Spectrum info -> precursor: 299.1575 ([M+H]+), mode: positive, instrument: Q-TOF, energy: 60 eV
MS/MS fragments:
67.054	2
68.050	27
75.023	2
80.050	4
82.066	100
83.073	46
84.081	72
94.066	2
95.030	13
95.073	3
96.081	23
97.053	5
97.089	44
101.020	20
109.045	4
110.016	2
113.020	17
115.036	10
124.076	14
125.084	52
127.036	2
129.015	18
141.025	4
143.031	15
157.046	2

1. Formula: C15H20F2N2O2
2. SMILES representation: NCC1CCCN1C(=O)CCCOc1ccc(F)cc1F
